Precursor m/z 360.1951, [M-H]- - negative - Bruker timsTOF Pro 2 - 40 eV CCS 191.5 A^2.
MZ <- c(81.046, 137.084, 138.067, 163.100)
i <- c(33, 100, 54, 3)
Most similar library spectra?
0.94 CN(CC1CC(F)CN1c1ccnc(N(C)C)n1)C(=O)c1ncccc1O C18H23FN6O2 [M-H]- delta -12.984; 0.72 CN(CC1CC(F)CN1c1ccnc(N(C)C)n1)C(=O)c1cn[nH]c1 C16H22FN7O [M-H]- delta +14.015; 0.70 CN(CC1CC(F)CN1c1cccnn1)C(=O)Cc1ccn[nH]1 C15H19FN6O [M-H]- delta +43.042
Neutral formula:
C17H24FN7O
Which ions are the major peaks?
138.067 C6H8N3O-, 137.084 C6H9N4-, 81.046 C4H5N2-
Putative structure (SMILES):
Cc1nc(C(=O)N(C)CC2CC(F)CN2c2ccnc(N(C)C)n2)c[nH]1
